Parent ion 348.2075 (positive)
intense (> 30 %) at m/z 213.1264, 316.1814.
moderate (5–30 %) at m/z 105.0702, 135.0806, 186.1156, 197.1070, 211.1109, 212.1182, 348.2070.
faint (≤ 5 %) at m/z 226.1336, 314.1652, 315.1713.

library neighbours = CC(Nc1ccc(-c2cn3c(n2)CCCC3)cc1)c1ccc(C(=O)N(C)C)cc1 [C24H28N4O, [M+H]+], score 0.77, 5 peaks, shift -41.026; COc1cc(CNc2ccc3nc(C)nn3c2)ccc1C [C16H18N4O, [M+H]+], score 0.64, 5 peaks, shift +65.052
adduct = [M+H]+
candidate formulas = C22H25N3O (+1.3 ppm), C12H26FN9S (-3.9 ppm), C9H27F2N9OS (-7.2 ppm); 27 CHNOPSFCl formulas within 10 ppm
formula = C22H25N3O
fragments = 316.1814 C21H22N3+, 212.1182 C13H14N3+, 197.1070 C13H13N2+, 186.1156 C12H14N2+, 135.0806 C9H11O+
smiles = COCc1ccc(CNc2cccc(-c3cn4c(n3)CCCC4)c2)cc1
instrument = Bruker timsTOF Pro 2
collision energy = 40 eV
ccs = 181.6
